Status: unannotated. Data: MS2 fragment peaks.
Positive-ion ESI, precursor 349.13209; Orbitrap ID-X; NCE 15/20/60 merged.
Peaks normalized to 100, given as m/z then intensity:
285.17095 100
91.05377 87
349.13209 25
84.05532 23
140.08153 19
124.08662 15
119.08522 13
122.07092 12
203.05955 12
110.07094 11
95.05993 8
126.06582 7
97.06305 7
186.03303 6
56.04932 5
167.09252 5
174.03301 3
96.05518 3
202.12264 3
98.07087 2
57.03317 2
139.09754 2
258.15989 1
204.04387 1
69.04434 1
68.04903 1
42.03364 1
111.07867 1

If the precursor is [M+H]+, then M = 349.13209 - 1.0073 = 348.1248 Da.
Within 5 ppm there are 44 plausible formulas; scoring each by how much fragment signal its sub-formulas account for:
C11H21ClN8OS +0.2 ppm, 71%
C10H21N8O2PS +0.7 ppm, 71%
C13H18F2N4O5 +0.8 ppm, 71%
C16H20N4O3S -2.3 ppm, 100%
The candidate C16H20N4O3S wins on explained fragment intensity; error -2.3 ppm, RDBE 9.
The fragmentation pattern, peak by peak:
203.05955 C6H11N4O2S+, loss of C10H10O
186.03303 C6H8N3O2S+, loss of C10H13NO
174.03301 C5H8N3O2S+, loss of C11H13NO
119.08522 C9H11+, loss of C7H10N4O3S
91.05377 C7H7+, loss of C9H14N4O3S; benzyl/tropylium
84.05532 C3H6N3+, loss of C13H15NO3S
56.04932 C3H6N+, loss of C13H15N3O3S
Which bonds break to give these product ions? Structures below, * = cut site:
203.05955 *N1CC(S(=O)(=O)c2nncn2C)C1
186.03303 *CC(C*)S(=O)(=O)c1nncn1C
119.08522 *C(CC)c1ccccc1
91.05377 *C(*)c1ccccc1
Record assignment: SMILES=CCC(C(=O)N1CC(S(=O)(=O)c2nncn2C)C1)c1ccccc1; formula=C16H20N4O3S
